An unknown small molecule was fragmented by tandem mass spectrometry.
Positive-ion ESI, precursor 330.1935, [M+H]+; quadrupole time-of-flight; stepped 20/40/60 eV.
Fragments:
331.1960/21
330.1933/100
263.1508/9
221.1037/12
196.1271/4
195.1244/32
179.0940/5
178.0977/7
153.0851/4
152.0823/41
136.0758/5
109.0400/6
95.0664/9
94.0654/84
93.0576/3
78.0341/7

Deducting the [M+H]+ adduct from the precursor gives 330.1935 - 1.0073 = 329.1862 Da.
There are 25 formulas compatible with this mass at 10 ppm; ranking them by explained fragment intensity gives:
C15H28N3O3P -1.8 ppm, 86%
C17H23N5O2 +3.2 ppm, 85%
C12H24ClN9 +5.8 ppm, 85%
C14H24FN5O3 -0.3 ppm, 83%
C17H23N5O2 and C15H28N3O3P explain the fragments about equally well. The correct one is C17H23N5O2 (+3.2 ppm, RDBE 9).
Can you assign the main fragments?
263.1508 C13H19N4O2+, loss of C4H5N
221.1037 C10H13N4O2+, loss of C7H11N
195.1244 C9H15N4O+, loss of C8H9NO
178.0977 C9H12N3O+, loss of C8H12N2O
152.0823 C7H10N3O+, loss of C10H14N2O
94.0654 C6H8N+, loss of C11H16N4O2
78.0341 C5H4N+, loss of C12H20N4O2
The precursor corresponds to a C17H23N5O2 species with structure COc1ccnc(N2CCN(C(=O)CC(C)n3cccc3)CC2)n1.
